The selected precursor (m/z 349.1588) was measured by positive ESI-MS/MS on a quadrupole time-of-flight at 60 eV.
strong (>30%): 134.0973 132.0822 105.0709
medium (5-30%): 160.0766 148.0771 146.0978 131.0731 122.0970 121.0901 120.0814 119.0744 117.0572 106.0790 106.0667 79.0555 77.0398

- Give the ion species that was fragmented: [M+H]+
- Formula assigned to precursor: C18H25N2O3S+
- Which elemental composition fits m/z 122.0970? C8H12N+
- Going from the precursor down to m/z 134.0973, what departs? C9H13NO3S
- Diagnostic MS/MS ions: 77.0398 = phenyl
- Empirical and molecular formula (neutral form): C18H24N2O3S
- Inferred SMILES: Cc1cccc(N(CCC#N)C(=O)CS(=O)(=O)C2CCCC2)c1C
